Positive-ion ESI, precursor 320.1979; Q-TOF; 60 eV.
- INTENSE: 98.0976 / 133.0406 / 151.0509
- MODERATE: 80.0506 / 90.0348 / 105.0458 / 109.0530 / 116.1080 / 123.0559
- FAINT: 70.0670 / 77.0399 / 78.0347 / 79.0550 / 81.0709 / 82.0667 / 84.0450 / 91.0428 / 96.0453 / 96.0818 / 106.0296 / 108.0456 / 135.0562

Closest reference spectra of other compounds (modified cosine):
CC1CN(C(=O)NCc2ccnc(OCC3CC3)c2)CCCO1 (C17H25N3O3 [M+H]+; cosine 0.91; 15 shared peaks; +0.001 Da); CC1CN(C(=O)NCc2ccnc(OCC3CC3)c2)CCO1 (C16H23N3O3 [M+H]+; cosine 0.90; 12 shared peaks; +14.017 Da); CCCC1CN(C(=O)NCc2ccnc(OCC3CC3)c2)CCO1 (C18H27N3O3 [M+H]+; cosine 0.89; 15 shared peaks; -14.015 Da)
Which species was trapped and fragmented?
[M+H]+
Q: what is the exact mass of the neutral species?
319.1896
Possible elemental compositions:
C17H25N3O3 (+3.2 ppm), C12H26ClN7O (+5.9 ppm), C10H22FN9O2 (+8.1 ppm); 17 CHNOPSFCl formulas within 10 ppm
Best-fit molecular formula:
C17H25N3O3
Peak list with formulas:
151.0509 C7H7N2O2+; 133.0406 C7H5N2O+; 116.1080 C6H14NO+; 109.0530 C6H7NO+; 105.0458 C6H5N2+; 98.0976 C6H12N+; 90.0348 C6H4N+; 80.0506 C5H6N+
SMILES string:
CC1CN(C(=O)NCc2ccnc(OCC3CC3)c2)CC(C)O1
Name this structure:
(2R,6S)-N-{[2-(cyclopropylmethoxy)pyridin-4-yl]methyl}-2,6-dimethylmorpholine-4-carboxamide
